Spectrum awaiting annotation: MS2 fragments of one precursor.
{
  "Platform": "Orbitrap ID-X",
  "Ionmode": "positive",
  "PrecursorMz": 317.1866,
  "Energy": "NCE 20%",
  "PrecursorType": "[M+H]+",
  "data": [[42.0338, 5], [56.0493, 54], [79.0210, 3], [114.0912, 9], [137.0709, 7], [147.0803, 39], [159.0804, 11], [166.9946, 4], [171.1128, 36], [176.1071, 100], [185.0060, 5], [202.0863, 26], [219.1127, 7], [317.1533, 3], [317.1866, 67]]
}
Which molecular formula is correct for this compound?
C18H24N2O3
Give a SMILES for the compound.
C1(NC(=O)N2CC=C(c3ccc(O)cc3)CC2)CCC(O)CC1
